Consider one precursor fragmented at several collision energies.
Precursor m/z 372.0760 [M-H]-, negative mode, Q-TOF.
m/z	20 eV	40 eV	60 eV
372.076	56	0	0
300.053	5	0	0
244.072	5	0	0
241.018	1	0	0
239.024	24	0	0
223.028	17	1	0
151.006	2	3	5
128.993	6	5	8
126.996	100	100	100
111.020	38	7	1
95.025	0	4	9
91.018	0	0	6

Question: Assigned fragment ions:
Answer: 126.996 C6H4ClO-
Question: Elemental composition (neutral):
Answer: C18H16ClN3O4
Question: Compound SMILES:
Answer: c1ccc(OC(C)C(=O)Nc2nonc2-c2ccc(OC)cc2)c(Cl)c1
